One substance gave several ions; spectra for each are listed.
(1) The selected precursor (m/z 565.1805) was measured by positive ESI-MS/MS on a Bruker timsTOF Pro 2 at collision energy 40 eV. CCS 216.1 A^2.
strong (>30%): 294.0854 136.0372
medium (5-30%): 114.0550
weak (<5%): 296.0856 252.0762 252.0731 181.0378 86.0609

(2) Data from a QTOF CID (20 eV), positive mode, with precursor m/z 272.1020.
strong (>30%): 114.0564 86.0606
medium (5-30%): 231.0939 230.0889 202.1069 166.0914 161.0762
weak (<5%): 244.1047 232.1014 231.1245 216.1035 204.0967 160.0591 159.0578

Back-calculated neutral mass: 271.0956 from 565.1805 as [2M+Na]+; 271.0947 from 272.1020 as [M+H]+.
1. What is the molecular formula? C14H13N3O3
2. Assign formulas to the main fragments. from the [M+H]+ precursor, 159.0578 C9H7N2O+, 86.0606 C4H8NO+
3. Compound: N-{[3-(1-benzofuran-2-yl)-1,2,4-oxadiazol-5-yl]methyl}-N-methylacetamide
4. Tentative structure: CC(=O)N(C)Cc1nc(-c2cc3ccccc3o2)no1
